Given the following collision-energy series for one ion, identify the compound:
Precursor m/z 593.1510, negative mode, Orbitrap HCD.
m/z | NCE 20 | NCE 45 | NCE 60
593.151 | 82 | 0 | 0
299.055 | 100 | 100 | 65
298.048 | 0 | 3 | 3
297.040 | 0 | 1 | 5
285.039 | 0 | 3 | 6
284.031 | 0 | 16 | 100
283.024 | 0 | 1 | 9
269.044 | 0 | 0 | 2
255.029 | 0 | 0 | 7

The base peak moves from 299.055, C16H11O6-, at the lowest energy to 284.031, C15H8O6-, at the highest.
{"adduct": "[M-H]-", "formula": "C27H30O15", "class": "Flavonoids", "np_class": "Shikimates and Phenylpropanoids > Flavonoids", "smiles": "COc1cc(-c2cc(=O)c3c(O)cc(OC4OC(CO)C(O)C(O)C4OC4OCC(O)(CO)C4O)cc3o2)ccc1O", "name": "3'-Methoxyapiin", "reported_from": "Apium graveolens"}
